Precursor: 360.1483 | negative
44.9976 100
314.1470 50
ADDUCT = [M+Cl]-
NEUTRAL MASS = 325.1790
FORMULA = C19H23N3O2
SMILES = CCC(C(=O)NCCn1cnc(C2CC2)cc1=O)c1ccccc1
NAME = N-[2-(4-cyclopropyl-6-oxo-1,6-dihydropyrimidin-1-yl)ethyl]-2-phenylbutanamide
INSTRUMENT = Orbitrap ID-X
COLLISION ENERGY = NCE 20%
